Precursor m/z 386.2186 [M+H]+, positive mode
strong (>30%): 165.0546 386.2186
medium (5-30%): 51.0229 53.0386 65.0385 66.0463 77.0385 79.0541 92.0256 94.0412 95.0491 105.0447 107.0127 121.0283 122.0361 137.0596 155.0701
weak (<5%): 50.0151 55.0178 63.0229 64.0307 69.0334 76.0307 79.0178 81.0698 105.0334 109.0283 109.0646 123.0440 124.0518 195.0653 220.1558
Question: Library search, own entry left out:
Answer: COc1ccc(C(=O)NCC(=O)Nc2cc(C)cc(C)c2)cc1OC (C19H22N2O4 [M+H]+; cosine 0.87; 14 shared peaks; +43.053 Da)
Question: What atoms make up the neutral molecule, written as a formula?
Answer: C20H27N5O3
Question: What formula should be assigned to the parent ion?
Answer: C20H28N5O3+
Question: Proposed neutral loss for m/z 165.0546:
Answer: C11H19N5
Question: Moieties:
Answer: amide; methoxy; benzene ring; piperazine; pyrimidine
Question: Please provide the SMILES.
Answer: C1CN(c2nc(C)cc(NCC)n2)CCN1C(=O)c1ccc(OC)c(OC)c1
Question: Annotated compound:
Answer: 2-[4-(3,4-dimethoxybenzoyl)piperazin-1-yl]-N-ethyl-6-methylpyrimidin-4-amine
Question: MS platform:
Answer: Orbitrap ID-X, MSn scans merged into one pseudo-MS2
Question: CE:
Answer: merged NCE 20/40/45/60
